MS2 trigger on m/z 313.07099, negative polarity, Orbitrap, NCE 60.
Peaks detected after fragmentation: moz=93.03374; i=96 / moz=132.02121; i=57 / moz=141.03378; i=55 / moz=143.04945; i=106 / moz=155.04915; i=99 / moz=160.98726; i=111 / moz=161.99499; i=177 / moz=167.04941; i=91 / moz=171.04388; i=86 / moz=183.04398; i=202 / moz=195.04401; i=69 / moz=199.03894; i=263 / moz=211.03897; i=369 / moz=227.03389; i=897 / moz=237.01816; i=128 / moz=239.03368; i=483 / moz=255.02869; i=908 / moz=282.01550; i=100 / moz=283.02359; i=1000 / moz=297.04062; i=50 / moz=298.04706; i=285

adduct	[M-H]-
formula	C17H14O6
smiles	c1(-c2coc3cc(O)c(OC)c(O)c3c2=O)ccc(OC)cc1
name	Irisolidone
